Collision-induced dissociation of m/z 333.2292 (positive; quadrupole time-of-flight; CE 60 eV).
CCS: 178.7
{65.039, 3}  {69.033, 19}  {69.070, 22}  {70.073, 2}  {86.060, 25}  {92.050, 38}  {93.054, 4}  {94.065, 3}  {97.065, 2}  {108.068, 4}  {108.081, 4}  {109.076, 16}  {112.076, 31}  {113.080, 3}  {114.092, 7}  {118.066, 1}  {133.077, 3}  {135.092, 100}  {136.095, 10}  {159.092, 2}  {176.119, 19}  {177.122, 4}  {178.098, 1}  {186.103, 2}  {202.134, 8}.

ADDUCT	[M+H]+
CANDIDATE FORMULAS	C18H28N4O2 (+2.1 ppm), C11H25FN10O (+6.7 ppm), C15H32N4O2S (-8.0 ppm); 14 CHNOPSFCl formulas within 10 ppm
FORMULA	C18H28N4O2
FRAGMENTS	176.119 C10H14N3+, 135.092 C8H11N2+, 112.076 C6H10NO+, 109.076 C6H9N2+, 92.050 C6H6N+, 86.060 C4H8NO+, 69.070 C5H9+, 69.033 C4H5O+
SMILES	Cc1cccc(NCCNC(=O)CC(C)NC(=O)C2CCCC2)n1
